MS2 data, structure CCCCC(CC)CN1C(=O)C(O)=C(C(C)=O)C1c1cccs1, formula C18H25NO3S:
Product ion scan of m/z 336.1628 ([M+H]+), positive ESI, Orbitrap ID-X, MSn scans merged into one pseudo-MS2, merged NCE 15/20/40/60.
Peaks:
> 30 %: [137.0053 [C7H5OS+]; 179.0160 [C9H7O2S+]; 109.0105 [C6H5S+]; 224.1645 [C13H22NO2+]; 252.1594 [C14H22NO3+]; 43.0178 [C2H3O+]]
5–30 %: [294.1524 [C16H24NO2S+]; 65.0384 [C5H5+]; 336.1623 [C18H26NO3S+]; 70.0286; 57.0697 [C4H9+]; 182.1539 [C11H20NO+]]
